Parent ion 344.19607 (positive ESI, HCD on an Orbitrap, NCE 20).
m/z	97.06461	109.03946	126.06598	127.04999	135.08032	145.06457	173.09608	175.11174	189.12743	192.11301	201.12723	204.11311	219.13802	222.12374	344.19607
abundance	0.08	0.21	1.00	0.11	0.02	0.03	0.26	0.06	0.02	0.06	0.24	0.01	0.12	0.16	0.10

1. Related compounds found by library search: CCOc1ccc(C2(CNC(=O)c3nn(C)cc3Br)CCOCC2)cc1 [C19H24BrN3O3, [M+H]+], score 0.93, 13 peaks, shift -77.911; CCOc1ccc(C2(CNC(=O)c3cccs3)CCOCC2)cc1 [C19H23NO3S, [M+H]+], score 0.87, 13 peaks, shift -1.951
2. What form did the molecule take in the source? [M+H]+
3. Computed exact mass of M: 343.1896
4. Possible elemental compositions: C11H29N5O5S (-0.4 ppm), C16H29ClF3NO (-0.5 ppm), C19H25N3O3 (-2.3 ppm); 19 CHNOPSFCl formulas within 5 ppm
5. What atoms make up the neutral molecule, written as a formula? C19H25N3O3
6. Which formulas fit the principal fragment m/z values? 222.12374 C11H16N3O2+; 201.12723 C14H17O+; 173.09608 C12H13O+; 126.06598 C5H8N3O+; 109.03946 C5H5N2O+
7. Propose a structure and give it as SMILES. c1cc(C2(CNC(=O)c3ccn(C)n3)CCOCC2)ccc1OCC
